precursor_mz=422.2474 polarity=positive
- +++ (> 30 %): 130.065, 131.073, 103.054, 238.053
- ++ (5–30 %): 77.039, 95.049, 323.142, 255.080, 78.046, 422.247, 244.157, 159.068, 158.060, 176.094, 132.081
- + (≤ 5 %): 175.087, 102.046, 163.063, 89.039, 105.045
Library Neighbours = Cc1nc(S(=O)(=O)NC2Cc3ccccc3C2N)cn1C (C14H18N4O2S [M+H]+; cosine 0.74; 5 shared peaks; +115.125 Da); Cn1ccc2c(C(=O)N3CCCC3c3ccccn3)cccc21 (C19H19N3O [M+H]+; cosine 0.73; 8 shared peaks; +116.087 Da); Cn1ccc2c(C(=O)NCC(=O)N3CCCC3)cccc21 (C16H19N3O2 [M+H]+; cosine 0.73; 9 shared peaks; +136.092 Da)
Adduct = [M+H]+
Candidate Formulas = C22H35N3O3S (+0.5 ppm), C17H30F3N7O2 (-2.8 ppm), C19H33F2N3O5 (+3.1 ppm), C23H36NO4P (+4.6 ppm), C22H38ClF2NS (+4.7 ppm); 31 CHNOPSFCl formulas within 5 ppm
Formula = C22H35N3O3S
Precursor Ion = C22H36N3O3S+
Fragments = 238.053 C11H12NO3S+; 131.073 C9H9N+; 130.065 C9H8N+; 103.054 C8H7+; 77.039 C6H5+
Smiles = CC1CCN(C(CNC(=O)c2ccc3c(c2)CCCN3S(C)(=O)=O)C(C)C)CC1
Instrument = Orbitrap ID-X, MSn scans merged into one pseudo-MS2
Collision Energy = merged NCE 20/30/40/45/60
